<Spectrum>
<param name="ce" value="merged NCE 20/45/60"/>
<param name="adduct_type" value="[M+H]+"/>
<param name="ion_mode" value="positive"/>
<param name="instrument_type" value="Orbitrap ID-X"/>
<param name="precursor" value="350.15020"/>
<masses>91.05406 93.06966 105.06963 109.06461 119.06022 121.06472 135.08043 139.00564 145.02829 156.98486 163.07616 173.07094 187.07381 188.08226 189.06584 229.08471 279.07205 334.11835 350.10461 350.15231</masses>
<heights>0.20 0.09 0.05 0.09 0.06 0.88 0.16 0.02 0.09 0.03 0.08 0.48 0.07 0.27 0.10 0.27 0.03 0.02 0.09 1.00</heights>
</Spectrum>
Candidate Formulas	C20H19N3O3 (+0.8 ppm), C17H23ClF3NO (+2.6 ppm), C15H19F4N3O2 (+4.5 ppm); 31 CHNOPSFCl formulas within 5 ppm
Formula	C20H19N3O3
Smiles	CCc1nc2cc(-c3noc(CCc4ccccc4OC)n3)ccc2o1
Name	2-ethyl-5-{5-[2-(2-methoxyphenyl)ethyl]-1,2,4-oxadiazol-3-yl}-1,3-benzoxazole
